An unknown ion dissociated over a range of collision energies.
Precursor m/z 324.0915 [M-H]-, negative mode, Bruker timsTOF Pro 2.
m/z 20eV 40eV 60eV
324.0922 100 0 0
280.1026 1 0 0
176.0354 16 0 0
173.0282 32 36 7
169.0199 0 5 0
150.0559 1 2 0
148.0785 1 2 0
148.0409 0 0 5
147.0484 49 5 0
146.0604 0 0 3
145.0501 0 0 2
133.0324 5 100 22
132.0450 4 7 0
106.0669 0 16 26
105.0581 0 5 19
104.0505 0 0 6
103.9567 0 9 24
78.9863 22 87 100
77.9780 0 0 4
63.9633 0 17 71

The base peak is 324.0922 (C15H18NO5S-) when the collision energy is low and 78.9863 (CH3O2S-) when it is high.
FRAGMENTS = 176.0354 C9H6NO3-, 173.0282 C7H9O3S-, 147.0484 C6H11O2S-, 133.0324 C5H9O2S-, 106.0669 C7H8N-, 105.0581 C7H7N-, 103.9567 C2O3S-, 78.9863 CH3O2S-
FORMULA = C15H19NO5S
SMILES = Cc1ccc(NC(=O)CS(=O)(=O)C2CCCC2)cc1C(=O)O
